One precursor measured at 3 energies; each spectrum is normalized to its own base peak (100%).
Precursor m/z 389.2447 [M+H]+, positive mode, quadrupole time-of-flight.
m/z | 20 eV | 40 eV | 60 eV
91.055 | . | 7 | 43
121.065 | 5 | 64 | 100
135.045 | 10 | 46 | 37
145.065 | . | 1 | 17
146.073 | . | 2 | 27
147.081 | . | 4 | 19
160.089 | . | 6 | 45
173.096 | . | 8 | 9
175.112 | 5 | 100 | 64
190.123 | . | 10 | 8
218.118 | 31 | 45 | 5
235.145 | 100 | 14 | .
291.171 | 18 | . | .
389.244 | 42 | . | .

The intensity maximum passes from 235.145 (C13H19N2O2+) at low energy to 121.065 (C8H9O+) at high energy.
FORMULA: C22H32N2O4
SMILES: COc1cccc(C2CC(C)CN2C(=O)NC2CCOC3(CCOCC3)C2)c1
